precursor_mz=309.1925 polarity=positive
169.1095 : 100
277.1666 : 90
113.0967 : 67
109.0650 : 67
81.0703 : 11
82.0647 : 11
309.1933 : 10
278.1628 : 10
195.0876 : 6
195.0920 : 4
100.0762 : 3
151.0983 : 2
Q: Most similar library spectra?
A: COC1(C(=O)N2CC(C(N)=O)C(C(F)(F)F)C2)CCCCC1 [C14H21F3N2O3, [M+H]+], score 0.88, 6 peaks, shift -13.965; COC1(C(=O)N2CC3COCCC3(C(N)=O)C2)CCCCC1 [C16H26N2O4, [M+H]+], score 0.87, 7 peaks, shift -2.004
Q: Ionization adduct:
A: [M+H]+
Q: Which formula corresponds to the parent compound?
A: C15H24N4O3
Q: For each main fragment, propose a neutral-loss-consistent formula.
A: 277.1666 C14H21N4O2+; 169.1095 C7H13N4O+; 113.0967 C7H13O+
Q: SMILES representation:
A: COC1(C(=O)N2CCC(O)(Cn3ccnn3)C2)CCCCC1
Q: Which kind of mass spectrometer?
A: Bruker timsTOF Pro 2
Q: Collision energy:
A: 20 eV
Q: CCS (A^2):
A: 170.3
